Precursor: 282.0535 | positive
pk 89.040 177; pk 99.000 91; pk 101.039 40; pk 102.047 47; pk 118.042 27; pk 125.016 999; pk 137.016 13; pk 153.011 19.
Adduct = [M+H]+
Neutral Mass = 281.0455
Formula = C13H12ClNO4
Fragments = 125.016 C7H6Cl+; 99.000 C5H4Cl+; 89.040 C7H5+
Smiles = O=C(NC1(C(=O)O)CC1)C1Cc2cc(Cl)ccc2O1
Instrument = Bruker timsTOF Pro 2
Collision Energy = 60 eV
Ccs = 162.7
